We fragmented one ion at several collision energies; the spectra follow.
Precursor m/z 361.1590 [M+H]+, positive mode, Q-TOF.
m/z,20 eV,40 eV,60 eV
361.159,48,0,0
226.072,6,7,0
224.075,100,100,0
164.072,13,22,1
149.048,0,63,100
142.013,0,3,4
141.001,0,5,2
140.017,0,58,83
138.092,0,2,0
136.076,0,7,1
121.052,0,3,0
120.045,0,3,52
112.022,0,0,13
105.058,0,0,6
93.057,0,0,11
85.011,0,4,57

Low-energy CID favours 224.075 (C11H14NO2S+), whereas high-energy CID favours 149.048 (C8H7NO2+).
Q: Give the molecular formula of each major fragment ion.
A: 224.075 C11H14NO2S+; 164.072 C9H10NO2+; 149.048 C8H7NO2+; 140.017 C6H6NOS+; 120.045 C7H6NO+; 112.022 C5H6NS+; 93.057 C6H7N+
Q: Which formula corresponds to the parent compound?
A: C19H24N2O3S
Q: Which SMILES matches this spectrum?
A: COc1ccccc1N(C)C(=O)c1sc(NC(=O)C(C)(C)C)cc1C
